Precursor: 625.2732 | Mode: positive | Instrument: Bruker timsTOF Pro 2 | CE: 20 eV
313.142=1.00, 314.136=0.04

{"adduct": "[2M+H]+", "formula": "C15H16N6O2"}
